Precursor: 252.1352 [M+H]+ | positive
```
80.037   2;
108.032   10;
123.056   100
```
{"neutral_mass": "251.1270", "formula": "C12H17N3O3", "fragments": "123.056 C6H7N2O+; 108.032 C5H4N2O+", "smiles": "CCc1cc(C(=O)NC2(CC(=O)O)CCC2)n[nH]1", "name": "2-[1-(5-ethyl-1H-pyrazole-3-amido)cyclobutyl]acetic acid", "instrument": "Bruker timsTOF Pro 2", "collision_energy": "60 eV"}
